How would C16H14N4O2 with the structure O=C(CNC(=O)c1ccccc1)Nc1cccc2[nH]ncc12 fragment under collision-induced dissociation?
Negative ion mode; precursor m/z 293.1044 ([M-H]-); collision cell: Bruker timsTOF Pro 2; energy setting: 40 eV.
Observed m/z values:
strong (>30%): 132.056 [C7H6N3-]
medium (5-30%): 91.030 116.050 [C8H6N-]
weak (<5%): 103.043 [C7H5N-] 104.051 [C7H6N-] 131.049 160.040 [C9H6NO2-]
Collision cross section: 182.0
